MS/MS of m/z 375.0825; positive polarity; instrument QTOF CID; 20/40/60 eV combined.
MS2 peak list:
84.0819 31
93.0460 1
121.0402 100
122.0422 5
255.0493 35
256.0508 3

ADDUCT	[M+H]+
FRAGMENTS	255.0493 C11H16BrN2+, 121.0402 C6H5N2O+, 84.0819 C5H10N+
DIAGNOSTIC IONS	84.0819 = tetrahydropyridinium (piperidine type)
FORMULA	C17H19BrN4O
SMILES	O=C(Nc1ccncc1)N1CCCC(Nc2cccc(Br)c2)C1
NAME	3-[(3-bromophenyl)amino]-N-(pyridin-4-yl)piperidine-1-carboxamide
